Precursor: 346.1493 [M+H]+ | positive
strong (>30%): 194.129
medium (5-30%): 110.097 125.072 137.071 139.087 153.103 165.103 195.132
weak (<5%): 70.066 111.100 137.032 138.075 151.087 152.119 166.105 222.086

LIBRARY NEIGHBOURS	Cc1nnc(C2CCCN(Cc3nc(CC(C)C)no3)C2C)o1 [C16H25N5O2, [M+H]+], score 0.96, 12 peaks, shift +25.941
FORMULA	C14H18F3N5O2
SMILES	C1CCN(Cc2nc(CC(F)(F)F)no2)C(C)C1c1nnc(C)o1
INSTRUMENT	Bruker timsTOF Pro 2
COLLISION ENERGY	40 eV
CCS	175.4
